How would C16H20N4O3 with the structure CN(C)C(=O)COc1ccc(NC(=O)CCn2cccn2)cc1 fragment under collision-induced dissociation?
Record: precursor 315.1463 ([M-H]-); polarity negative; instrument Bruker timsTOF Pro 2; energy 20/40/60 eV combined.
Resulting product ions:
78.0357 (11) (C5H4N-)
106.0302 (15) (C6H4NO-)
134.0249 (93) (C7H4NO2-)
229.0860 (100)
315.1454 (3) (C16H19N4O3-)
Collision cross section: 185.2
